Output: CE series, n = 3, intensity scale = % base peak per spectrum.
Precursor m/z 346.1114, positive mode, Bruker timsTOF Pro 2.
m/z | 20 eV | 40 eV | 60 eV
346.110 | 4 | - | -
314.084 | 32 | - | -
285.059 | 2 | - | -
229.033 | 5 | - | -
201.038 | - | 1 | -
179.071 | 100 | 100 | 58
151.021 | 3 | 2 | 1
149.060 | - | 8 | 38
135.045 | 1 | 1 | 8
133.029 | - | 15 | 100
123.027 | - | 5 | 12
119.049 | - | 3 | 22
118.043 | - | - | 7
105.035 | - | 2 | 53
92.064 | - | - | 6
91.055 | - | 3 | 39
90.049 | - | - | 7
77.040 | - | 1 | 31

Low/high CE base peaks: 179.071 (C10H11O3+) / 133.029 (C8H5O2+).
adduct: [M+H]+
fragments: 314.084 C17H16NO3S+; 179.071 C10H11O3+; 149.060 C9H9O2+; 133.029 C8H5O2+; 123.027 C7H7S+; 119.049 C8H7O+; 105.035 C7H5O+; 91.055 C7H7+
formula: C18H19NO4S
smiles: COC(=O)c1cc(CNC(=O)c2sccc2C2CC2)ccc1OC
